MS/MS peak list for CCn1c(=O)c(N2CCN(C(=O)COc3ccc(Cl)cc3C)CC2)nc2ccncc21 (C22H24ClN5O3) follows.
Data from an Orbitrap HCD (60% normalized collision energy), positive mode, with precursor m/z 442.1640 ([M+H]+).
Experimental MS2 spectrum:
#m/e,Rel. Int.
163.061,0.68
191.093,1.00
203.093,0.87
217.109,0.37
229.109,0.25
230.104,0.30
258.135,0.60
272.115,0.68
